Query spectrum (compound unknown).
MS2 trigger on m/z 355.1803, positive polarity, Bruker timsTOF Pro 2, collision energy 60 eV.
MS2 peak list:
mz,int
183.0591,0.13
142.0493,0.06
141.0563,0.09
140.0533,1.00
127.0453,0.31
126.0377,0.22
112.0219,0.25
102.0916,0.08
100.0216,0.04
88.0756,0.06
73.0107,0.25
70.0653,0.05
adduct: [M+H]+
formula: C16H26N4O3S
smiles: COCCN1CCCN(C(=O)NCC(C)c2ncc(C)s2)CC1=O
name: 4-(2-methoxyethyl)-N-[2-(5-methyl-1,3-thiazol-2-yl)propyl]-3-oxo-1,4-diazepane-1-carboxamide
